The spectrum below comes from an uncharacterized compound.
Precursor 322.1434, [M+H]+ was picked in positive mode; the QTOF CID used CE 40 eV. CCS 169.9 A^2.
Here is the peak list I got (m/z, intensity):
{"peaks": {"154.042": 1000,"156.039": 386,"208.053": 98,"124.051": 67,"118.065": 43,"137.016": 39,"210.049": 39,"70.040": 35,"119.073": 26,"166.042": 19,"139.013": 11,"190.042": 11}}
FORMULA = C15H20ClN5O
SMILES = CN(C)C(CNC(=O)CCn1cncn1)c1ccccc1Cl
